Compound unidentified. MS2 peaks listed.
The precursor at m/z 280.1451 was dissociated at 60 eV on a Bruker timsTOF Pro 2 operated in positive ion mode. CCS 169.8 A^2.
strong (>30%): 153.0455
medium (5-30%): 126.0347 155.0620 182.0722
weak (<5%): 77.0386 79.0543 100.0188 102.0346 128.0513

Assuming [M+H]+, what neutral mass results? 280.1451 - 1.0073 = 279.1378 Da.
Formula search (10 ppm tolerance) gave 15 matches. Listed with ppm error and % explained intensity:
C17H17N3O +2.4 ppm, 100%
C15H22NO2P -3.6 ppm, 91%
C7H15F2N9O +3.8 ppm, 98%
Parsimony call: C17H17N3O (+2.4 ppm, RDBE 11) beats C7H15F2N9O, which covers the fragments equally but needs more heteroatom kinds.
Main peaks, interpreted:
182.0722 C11H8N3+, loss of C6H10O
155.0620 C10H7N2+, loss of C7H11NO
153.0455 C10H5N2+, loss of C7H13NO
126.0347 C9H4N+, loss of C8H14N2O
Structural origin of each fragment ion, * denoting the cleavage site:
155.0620 *c1cc(C#N)c2ccccc2n1
153.0455 *c1cc(C#N)c2ccccc2n1
126.0347 *c1cc(*)c2ccccc2n1
Spectrum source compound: N#Cc1cc(N2CCC3(CCOC3)C2)nc2ccccc12, C17H17N3O.
